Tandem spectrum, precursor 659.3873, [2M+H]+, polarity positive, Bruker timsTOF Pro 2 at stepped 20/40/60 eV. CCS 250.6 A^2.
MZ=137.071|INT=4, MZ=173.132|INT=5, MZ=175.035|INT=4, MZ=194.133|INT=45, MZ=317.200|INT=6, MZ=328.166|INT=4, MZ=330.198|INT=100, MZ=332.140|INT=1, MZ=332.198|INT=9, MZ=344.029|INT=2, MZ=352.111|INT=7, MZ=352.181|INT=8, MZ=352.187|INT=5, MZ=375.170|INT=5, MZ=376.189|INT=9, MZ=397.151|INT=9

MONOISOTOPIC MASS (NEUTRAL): 329.1903. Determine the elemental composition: C19H24FN3O. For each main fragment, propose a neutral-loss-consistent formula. 330.198 C19H25FN3O+; 194.133 C12H17FN+; 137.071 C7H9N2O+. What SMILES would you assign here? Cn1cc(CCC(=O)N2CCC(Cc3cccc(F)c3)CC2)cn1.
